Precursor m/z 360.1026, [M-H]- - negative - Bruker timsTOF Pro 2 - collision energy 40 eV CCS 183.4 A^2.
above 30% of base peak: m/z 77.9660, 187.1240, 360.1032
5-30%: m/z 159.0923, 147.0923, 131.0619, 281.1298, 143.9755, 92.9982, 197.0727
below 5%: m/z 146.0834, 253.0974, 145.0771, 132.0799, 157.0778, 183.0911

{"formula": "C17H19N3O4S", "groups": "amide; aniline nitrogen; sulfonamide; benzene ring; furan", "smiles": "Cc1cccc2c1N(C1CC1)CCN2C(=O)c1ccc(S(N)(=O)=O)o1"}
